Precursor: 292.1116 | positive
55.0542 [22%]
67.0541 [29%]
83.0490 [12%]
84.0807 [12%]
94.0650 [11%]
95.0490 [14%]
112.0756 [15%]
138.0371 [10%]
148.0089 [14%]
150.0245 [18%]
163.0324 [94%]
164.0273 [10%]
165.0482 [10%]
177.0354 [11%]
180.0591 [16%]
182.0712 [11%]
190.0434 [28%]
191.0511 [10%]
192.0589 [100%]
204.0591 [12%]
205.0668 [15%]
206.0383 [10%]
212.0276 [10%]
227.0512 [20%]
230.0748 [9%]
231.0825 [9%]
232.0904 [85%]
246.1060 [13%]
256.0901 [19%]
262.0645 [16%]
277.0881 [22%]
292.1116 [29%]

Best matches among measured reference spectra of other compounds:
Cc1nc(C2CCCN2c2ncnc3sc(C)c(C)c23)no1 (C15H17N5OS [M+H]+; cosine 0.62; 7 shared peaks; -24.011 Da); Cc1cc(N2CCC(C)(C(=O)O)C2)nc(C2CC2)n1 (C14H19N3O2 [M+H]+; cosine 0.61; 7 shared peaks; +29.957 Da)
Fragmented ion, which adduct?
[M+H]+
MolecularFormula:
C14H17N3O2S
Which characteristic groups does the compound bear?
carboxylic acid; pyrrolidine; thiophene; pyrimidine
Resolved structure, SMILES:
CCc1cc2c(N3CC(C)C(C(=O)O)C3)ncnc2s1
Which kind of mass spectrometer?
Orbitrap ID-X
CE:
NCE 60
